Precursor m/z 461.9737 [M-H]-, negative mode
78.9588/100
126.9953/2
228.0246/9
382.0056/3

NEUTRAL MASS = 462.9811
FORMULA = C15H9ClF6NO5P
FRAGMENTS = 382.0056 C14H7F6NO3P-, 228.0246 C8H4F6N-, 78.9588 O3P-
GROUPS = amide; phosphate; benzene ring; trifluoromethyl; aryl chloride
SMILES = O=C(Nc1cc(C(F)(F)F)cc(C(F)(F)F)c1)c1cc(Cl)ccc1OP(=O)(O)O
INSTRUMENT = Orbitrap ID-X
COLLISION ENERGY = NCE 60%
